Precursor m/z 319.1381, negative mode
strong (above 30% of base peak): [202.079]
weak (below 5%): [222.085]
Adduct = [M-H]-
Candidate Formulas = C18H22ClFN2 (-0.6 ppm), C16H18F2N4O (+1.6 ppm), C10H20F4N4O3 (-5.6 ppm), C9H21N8O3P (-6.4 ppm), C9H15F3N10 (+6.4 ppm); 37 CHNOPSFCl formulas within 10 ppm
Formula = C16H18F2N4O
Precursor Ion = C16H17F2N4O-
Groups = urea, benzene ring, pyrazole, aryl fluoride
Name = 3-(cyclopropylmethyl)-1-{1-[(2,5-difluorophenyl)methyl]-4-methyl-1H-pyrazol-5-yl}urea
Smiles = Cc1cnn(Cc2cc(F)ccc2F)c1NC(=O)NCC1CC1
Instrument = Bruker timsTOF Pro 2
Collision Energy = 20 eV
Ccs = 175.1
